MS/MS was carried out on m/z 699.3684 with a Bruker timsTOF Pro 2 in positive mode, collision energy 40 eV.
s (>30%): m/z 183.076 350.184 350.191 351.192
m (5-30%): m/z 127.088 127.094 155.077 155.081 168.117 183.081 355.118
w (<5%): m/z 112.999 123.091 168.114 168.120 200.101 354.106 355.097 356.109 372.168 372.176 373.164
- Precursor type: [2M+H]+
- MolecularFormula: C18H24FN3O3
- Main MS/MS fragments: 200.101 C8H14N3O3+; 183.076 C8H11N2O3+; 168.117 C10H15FN+; 155.081 C7H11N2O2+; 127.088 C6H11N2O+
- Ring/double-bond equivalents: 8
- Canonical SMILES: CCN1CCN(CC(=O)NCC(C)(C)c2ccccc2F)C(=O)C1=O
